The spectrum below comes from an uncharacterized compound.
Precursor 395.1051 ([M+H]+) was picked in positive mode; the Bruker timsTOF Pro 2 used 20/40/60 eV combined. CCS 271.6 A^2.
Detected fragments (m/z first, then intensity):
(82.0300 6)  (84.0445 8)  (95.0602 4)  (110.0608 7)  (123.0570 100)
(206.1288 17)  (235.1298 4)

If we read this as [M+H]+, the neutral should be 395.1051 - 1.0073 = 394.0978 Da.
formula_candidates=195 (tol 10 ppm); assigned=C18H20Cl2N4O2; error=+3.8 ppm; rdbe=10
Fragment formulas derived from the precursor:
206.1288 C11H16N3O+, loss of C7H5Cl2NO
110.0608 C6H8NO+, loss of C12H13Cl2N3O
95.0602 C5H7N2+, loss of C13H14Cl2N2O2
84.0445 C4H6NO+, loss of C14H15Cl2N3O
82.0300 C4H4NO+, loss of C14H17Cl2N3O
Annotated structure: N-(2,4-dichlorophenyl)-1-(1,3-dimethyl-1H-pyrazole-4-carbonyl)piperidine-2-carboxamide (C18H20Cl2N4O2), N(C(=O)C1CCCCN1C(=O)c1cn(C)nc1C)c1ccc(Cl)cc1Cl
